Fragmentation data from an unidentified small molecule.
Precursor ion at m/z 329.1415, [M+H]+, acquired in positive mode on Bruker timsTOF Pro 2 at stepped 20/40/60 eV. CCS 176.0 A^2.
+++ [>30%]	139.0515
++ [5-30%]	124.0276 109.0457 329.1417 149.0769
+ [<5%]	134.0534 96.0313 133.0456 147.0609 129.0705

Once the [M+H]+ adduct is accounted for, M = 329.1415 - 1.0073 = 328.1342 Da.
Accurate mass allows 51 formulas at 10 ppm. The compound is C17H17FN4O2 (+2.0 ppm, 11 rings plus double bonds).
Assigned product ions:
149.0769 C10H10F+, loss of C7H8N4O2
109.0457 C7H6F+, loss of C10H12N4O2; fluorobenzyl
Interpreted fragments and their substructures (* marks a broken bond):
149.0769 *C1(c2cc(F)ccc2C)CC1
109.0457 *c1cc(F)ccc1C
Answer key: 3-[1-(5-fluoro-2-methylphenyl)cyclopropyl]-5-(5-methoxy-1-methyl-1H-pyrazol-3-yl)-1,2,4-oxadiazole (C17H17FN4O2); SMILES COc1cc(-c2nc(C3(c4cc(F)ccc4C)CC3)no2)nn1C
